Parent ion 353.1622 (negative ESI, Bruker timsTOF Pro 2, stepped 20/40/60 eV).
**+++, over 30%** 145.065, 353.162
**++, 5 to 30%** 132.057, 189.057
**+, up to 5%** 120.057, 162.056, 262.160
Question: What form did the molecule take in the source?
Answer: [M-H]-
Question: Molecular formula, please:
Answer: C19H22N4O3
Question: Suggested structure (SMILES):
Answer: Cc1cc2cc(C(=O)N(C)CC3OCCC3c3ncn[nH]3)oc2cc1C
